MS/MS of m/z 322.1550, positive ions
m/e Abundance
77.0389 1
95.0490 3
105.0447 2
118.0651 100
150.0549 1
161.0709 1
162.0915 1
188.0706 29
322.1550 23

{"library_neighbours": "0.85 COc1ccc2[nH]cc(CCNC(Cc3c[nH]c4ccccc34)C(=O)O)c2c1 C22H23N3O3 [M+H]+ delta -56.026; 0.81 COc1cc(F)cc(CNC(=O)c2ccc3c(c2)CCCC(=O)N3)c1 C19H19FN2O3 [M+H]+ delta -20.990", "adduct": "[M+H]+", "formula": "C19H19N3O2", "fragments": "188.0706 C11H10NO2+; 118.0651 C8H8N+", "groups": "amide; lactam; benzene ring", "smiles": "CC(=NNC(=O)c1cccc(N2CCCC2=O)c1)c1ccccc1", "name": "3-(2-oxo-1-pyrrolidinyl)-N'-(1-phenylethylidene)benzohydrazide", "instrument": "Orbitrap ID-X", "collision_energy": "NCE 30%"}
